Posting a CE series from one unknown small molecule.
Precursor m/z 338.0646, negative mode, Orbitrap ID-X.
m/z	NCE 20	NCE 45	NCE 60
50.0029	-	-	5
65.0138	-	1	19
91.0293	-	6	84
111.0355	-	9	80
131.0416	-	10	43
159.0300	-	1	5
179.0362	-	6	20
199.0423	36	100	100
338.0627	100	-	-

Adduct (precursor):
[M-H]-
Based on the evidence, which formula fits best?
C12H11F2N7OS
Any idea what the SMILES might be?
c1(-c2nsc(NC(=O)c3ccn(CC(F)F)n3)n2)cnn(C)c1
